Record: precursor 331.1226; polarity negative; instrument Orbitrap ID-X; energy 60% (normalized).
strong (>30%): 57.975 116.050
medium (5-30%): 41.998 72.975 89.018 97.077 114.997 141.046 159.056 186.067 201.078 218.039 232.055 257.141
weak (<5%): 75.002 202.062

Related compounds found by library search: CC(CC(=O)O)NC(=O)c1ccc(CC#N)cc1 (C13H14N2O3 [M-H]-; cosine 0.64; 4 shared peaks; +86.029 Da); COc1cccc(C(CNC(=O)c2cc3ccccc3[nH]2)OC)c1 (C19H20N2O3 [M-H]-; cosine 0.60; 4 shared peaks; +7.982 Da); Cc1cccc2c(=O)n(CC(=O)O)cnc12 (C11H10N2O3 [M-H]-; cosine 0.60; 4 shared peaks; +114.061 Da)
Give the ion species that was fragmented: [M-H]-
Formulas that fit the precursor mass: C13H24ClF3N2S (-0.6 ppm), C16H20N4O2S (-2.5 ppm), C10H19F3N4O5 (-2.6 ppm); 33 CHNOPSFCl formulas within 5 ppm
Neutral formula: C16H20N4O2S
Give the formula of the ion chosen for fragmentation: C16H19N4O2S-
Translate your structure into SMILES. CC(C)(C)NC(=O)CSc1nc(=O)c(-c2ccccc2)c(N)[nH]1
